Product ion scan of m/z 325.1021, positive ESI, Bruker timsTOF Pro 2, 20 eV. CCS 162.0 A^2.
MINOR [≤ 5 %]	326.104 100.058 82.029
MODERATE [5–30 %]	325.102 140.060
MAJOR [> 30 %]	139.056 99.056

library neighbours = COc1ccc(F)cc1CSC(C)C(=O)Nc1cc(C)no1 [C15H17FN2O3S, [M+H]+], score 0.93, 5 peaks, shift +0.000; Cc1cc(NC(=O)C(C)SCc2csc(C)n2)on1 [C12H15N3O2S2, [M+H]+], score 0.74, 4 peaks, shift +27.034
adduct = [M+H]+
formula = C15H17FN2O3S
smiles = COc1ccc(CSC(C)C(=O)Nc2cc(C)no2)cc1F
